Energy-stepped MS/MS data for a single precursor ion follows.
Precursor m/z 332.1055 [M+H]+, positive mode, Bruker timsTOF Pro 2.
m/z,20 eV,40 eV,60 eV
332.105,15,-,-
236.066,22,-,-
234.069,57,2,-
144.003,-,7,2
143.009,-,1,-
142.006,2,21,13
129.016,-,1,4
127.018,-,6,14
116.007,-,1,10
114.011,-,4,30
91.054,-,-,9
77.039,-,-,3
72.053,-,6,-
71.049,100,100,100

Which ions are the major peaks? 234.069 C13H13ClNO+, 142.006 C6H5ClNO+, 114.011 C5H5ClN+, 71.049 C4H7O+
Identify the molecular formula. C18H18ClNO3
Tentative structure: Cc1cccc(Oc2ccc(Cl)cc2NC(=O)C2CCCO2)c1
